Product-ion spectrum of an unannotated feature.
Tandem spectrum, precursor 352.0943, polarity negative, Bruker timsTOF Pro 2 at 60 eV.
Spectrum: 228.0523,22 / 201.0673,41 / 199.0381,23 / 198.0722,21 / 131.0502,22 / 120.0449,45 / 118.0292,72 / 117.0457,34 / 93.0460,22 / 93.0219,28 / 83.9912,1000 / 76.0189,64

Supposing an [M-H]- ion, M works out to 352.0943 + 1.0073 = 353.1016 Da.
formula_candidates=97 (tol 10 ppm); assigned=C16H17F2N3O2S; error=+1.8 ppm; rdbe=9
Main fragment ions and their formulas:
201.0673 C11H9N2O2-, loss of C5H7F2NS
120.0449 C7H6NO-, loss of C9H10F2N2OS
118.0292 C7H4NO-, loss of C9H12F2N2OS
83.9912 C3H2NS-, loss of C13H14F2N2O2
76.0189 C5H2N-, loss of C11H14F2N2O2S
All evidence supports C16H17F2N3O2S with the connectivity O=C(NC1(c2nccs2)CCCC1)c1ccc(OCC(F)F)nc1.
